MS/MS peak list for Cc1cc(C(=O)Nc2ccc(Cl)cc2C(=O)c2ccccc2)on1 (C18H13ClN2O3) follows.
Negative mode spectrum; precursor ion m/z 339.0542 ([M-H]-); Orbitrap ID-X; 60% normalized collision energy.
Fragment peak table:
strong (>30%): 228.022 [C13H7ClNO-] 41.003
medium (5-30%): 254.038 192.045 [C13H6NO-] 144.045
weak (<5%): 252.022 215.014 190.065 145.029 102.035
